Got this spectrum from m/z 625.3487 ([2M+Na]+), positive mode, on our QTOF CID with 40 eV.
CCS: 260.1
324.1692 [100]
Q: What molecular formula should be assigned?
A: C17H23N3O2
Q: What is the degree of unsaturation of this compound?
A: 8
